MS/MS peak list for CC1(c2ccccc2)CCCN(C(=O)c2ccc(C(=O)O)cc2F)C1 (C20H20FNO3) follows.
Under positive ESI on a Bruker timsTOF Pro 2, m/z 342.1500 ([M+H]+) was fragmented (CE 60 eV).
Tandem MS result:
# abundant (over 30%)
167.015 [C8H4FO3+]	91.055 [C7H7+]	83.030
# less abundant (5 to 30%)
139.020 [C7H4FO2+]	117.070 [C9H9+]	115.055	111.025 [C6H4FO+]	105.070 [C8H9+]
# low abundance (up to 5%)
121.009 [C7H2FO+]	79.055 [C6H7+]	77.040
CCS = 179.3
